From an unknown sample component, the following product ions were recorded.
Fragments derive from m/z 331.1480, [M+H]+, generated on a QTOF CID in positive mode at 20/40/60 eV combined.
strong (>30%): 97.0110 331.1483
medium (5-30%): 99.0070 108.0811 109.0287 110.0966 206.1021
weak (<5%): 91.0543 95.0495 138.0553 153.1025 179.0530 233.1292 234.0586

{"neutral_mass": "330.1402", "formula": "C18H22N2O2S", "rdbe": "9", "groups": "amide, secondary amine, piperidine, furan, thiophene", "smiles": "Cc1ccoc1C(=O)N(Cc1ccsc1)C1CC12CCNCC2"}
